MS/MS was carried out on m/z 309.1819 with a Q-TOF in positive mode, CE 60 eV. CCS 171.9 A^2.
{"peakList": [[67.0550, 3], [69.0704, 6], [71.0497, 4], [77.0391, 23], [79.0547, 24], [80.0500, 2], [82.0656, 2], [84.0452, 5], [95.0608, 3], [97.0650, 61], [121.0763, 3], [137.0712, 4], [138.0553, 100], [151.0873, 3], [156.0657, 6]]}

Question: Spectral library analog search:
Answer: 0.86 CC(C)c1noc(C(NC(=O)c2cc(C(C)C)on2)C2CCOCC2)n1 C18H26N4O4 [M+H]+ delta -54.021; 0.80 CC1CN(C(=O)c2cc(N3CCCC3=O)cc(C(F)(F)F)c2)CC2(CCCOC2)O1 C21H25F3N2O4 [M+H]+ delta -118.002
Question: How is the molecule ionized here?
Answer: [M+H]+
Question: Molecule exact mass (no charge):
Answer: 308.1736
Question: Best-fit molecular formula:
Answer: C16H24N2O4
Question: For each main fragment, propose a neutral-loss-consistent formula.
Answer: 156.0657 C7H10NO3+; 138.0553 C7H8NO2+; 137.0712 C7H9N2O+; 97.0650 C6H9O+; 84.0452 C4H6NO+; 79.0547 C6H7+; 77.0391 C6H5+; 69.0704 C5H9+
Question: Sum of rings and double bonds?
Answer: 6
Question: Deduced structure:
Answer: O1CCCC2(C1)CN(C(=O)c1cc(CCC)on1)CC(C)O2
